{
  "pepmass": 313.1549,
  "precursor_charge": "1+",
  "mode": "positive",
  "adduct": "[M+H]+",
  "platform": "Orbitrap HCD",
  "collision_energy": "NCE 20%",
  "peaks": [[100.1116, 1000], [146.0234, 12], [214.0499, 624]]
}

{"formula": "C18H20N2O3", "precursor_ion": "C18H21N2O3+", "fragments": "214.0499 C12H8NO3+; 100.1116 C6H14N+", "smiles": "CC1CCCN(C(=O)c2ccccc2NC(=O)c2ccco2)C1"}
